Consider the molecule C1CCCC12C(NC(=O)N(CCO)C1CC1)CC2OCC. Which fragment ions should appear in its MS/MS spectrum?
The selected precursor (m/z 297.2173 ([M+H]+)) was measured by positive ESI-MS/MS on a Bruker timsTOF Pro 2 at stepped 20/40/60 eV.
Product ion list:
30-100%: 102.092 [C5H12NO+]. 5-30%: 79.055 [C6H7+] / 84.081 [C5H10N+] / 297.218 [C16H29N2O3+]. 0-5%: 77.039 [C6H5+] / 81.070 [C6H9+] / 91.054 [C7H7+] / 107.086 [C8H11+] / 124.113 [C8H14N+].
CCS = 175.5
